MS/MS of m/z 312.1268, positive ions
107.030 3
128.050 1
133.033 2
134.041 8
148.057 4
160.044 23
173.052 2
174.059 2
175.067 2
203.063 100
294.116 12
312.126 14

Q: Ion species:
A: [M+H]+
Q: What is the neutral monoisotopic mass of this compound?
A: 311.1182
Q: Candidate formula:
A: C16H14FN5O
Q: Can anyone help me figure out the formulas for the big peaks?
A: 294.116 C16H13FN5+; 203.063 C11H8FN2O+; 160.044 C9H5FN2+
Q: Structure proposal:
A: Cc1cc(C(=O)NCc2cnccn2)nn1-c1ccc(F)cc1
Q: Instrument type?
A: Bruker timsTOF Pro 2
Q: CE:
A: 20/40/60 eV combined
Q: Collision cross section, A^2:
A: 174.7
